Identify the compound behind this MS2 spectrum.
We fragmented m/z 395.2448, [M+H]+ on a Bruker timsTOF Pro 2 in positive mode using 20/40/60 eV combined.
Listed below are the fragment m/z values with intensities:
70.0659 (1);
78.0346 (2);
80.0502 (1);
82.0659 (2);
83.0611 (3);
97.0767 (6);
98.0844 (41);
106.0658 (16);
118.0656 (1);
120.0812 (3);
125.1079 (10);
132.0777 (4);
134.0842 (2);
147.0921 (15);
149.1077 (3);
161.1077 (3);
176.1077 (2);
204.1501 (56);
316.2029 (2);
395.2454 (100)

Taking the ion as [M+H]+, the neutral mass is 395.2448 - 1.0073 = 394.2375 Da.
Formula: C23H30N4O2, +1.6 ppm, RDBE 11 (one of 45 candidates at 10 ppm).
Which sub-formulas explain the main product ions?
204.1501 C12H18N3+, loss of C11H13NO2
161.1077 C10H13N2+, loss of C13H18N2O2
149.1077 C9H13N2+, loss of C14H18N2O2
147.0921 C9H11N2+, loss of C14H20N2O2
125.1079 C7H13N2+, loss of C16H18N2O2
106.0658 C7H8N+, loss of C16H23N3O2
98.0844 C5H10N2+, loss of C18H21N2O2
97.0767 C5H9N2+, loss of C18H22N2O2
83.0611 C4H7N2+, loss of C19H24N2O2
Putative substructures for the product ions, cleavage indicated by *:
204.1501 *CN1CCN(C(C)c2ccccn2)CC1
125.1079 *CN1CCN(C(*)C)CC1
106.0658 *C(C)c1ccccn1
98.0844 *CN1CCN(*)CC1
The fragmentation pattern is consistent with COc1ccc2c(c1)CCCN2C(=O)CN1CCN(C(C)c2ccccn2)CC1, formula C23H30N4O2.
